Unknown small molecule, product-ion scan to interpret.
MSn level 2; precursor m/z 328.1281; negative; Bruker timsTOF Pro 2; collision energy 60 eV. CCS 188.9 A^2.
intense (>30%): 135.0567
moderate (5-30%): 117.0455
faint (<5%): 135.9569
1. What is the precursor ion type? [M-H]-
2. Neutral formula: C15H18F3N3O2
3. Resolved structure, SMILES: CNC(=O)c1ccc(C(=O)NC2CCC(C(F)(F)F)CC2)cn1
4. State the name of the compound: N2-methyl-N5-[4-(trifluoromethyl)cyclohexyl]pyridine-2,5-dicarboxamide
